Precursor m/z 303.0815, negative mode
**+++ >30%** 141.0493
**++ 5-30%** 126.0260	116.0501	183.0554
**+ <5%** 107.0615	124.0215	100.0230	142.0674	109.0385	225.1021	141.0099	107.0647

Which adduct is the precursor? [M-H]-
Mass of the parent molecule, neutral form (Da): 304.0882
Molecular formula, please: C15H16N2O3S
Annotate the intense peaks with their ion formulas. 141.0493 C6H9N2S-; 126.0260 C5H6N2S-; 116.0501 C8H6N-
SMILES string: CC(C)(NC(=O)Cc1ccc(C(=O)O)cc1)c1nccs1
Record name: 4-({[2-(1,3-thiazol-2-yl)propan-2-yl]carbamoyl}methyl)benzoic acid
MS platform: Bruker timsTOF Pro 2
CE: 40 eV
Collision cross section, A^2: 179.2
